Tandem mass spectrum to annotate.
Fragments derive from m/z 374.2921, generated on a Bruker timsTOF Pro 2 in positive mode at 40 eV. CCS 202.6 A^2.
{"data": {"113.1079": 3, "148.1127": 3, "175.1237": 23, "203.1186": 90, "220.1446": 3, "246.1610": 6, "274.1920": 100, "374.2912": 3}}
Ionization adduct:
[M+H]+
What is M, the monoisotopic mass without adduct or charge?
373.2842
Precursor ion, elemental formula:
C21H36N5O+
Annotated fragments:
274.1920 C16H24N3O+; 246.1610 C14H20N3O+; 220.1446 C12H18N3O+; 203.1186 C12H15N2O+; 175.1237 C11H15N2+
Give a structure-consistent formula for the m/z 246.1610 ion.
C14H20N3O+
Neutral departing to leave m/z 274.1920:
C5H12N2
Formula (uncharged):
C21H35N5O
RDBE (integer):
7
Structural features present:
amide, tertiary amine, aniline nitrogen, pyridine, piperidine, piperazine
Structure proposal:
CC1CCCN(c2cc(C(=O)NC(C)CCN3CCN(C)CC3)ccn2)C1
